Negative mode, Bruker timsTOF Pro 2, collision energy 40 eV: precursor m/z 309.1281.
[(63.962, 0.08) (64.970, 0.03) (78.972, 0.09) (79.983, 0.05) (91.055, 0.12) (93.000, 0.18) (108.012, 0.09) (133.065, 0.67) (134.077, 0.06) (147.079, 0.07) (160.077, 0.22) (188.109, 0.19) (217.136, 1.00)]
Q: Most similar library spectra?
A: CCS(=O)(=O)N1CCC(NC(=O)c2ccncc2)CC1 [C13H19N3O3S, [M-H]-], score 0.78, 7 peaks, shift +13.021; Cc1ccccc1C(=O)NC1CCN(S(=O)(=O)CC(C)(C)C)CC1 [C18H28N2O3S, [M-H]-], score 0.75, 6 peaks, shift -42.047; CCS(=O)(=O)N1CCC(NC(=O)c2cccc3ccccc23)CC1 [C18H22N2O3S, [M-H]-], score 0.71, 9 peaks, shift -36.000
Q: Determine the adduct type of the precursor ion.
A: [M-H]-
Q: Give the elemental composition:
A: C15H22N2O3S
Q: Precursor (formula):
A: C15H21N2O3S-
Q: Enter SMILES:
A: CCS(=O)(=O)N1CCC(NC(=O)c2cccc(C)c2)CC1
